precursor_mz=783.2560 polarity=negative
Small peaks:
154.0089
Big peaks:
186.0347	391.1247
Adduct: [2M-H]-
Formula: C18H21FN4O3S
Fragments: 391.1247 C18H20FN4O3S-
Rdbe: 10
Groups: ester; methoxy; urea; benzene ring; aryl fluoride
Smiles: COC(=O)CCc1nnc(NC(=O)NC2(c3ccc(F)cc3)CCCC2)s1
Instrument: Bruker timsTOF Pro 2
Collision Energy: stepped 20/40/60 eV
Ccs: 287.8
